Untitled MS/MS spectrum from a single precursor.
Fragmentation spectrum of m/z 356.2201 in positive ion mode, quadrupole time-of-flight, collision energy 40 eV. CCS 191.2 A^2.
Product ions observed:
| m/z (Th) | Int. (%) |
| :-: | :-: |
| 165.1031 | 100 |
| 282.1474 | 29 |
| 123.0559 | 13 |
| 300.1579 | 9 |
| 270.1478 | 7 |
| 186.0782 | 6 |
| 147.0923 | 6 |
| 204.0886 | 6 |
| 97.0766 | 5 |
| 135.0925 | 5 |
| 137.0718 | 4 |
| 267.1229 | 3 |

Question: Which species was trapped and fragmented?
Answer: [M+H]+
Question: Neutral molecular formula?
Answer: C18H25N7O
Question: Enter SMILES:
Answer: CCn1ccnc1C1OCCC1Nc1ncnc2c1cnn2C(C)(C)C
